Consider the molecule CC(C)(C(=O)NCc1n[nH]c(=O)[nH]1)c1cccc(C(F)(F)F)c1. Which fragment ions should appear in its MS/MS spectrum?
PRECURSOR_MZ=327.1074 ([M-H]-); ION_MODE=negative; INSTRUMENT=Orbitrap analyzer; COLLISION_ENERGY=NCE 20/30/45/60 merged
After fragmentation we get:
LARGE (>30%): m/z 139.0256 [C4H3N4O2-]	327.1070 [C14H14F3N4O2-]
MEDIUM (5-30%): m/z 41.9981 [CNO-]	96.0198 [C3H2N3O-]	187.0733 [C10H10F3-]
